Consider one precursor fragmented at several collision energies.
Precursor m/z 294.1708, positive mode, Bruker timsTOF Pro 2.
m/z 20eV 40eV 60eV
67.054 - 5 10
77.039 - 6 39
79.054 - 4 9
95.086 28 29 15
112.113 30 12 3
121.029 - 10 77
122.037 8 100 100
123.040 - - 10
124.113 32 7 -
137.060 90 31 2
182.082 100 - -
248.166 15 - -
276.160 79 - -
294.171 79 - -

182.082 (C9H12NO3+) rules the low-energy spectrum, and 122.037 (C7H6O2+) rules the high-energy one.
{"adduct": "[M+H]+", "formula": "C16H23NO4", "smiles": "COc1ccccc1OCC(=O)NC1CCCC1(C)CO"}
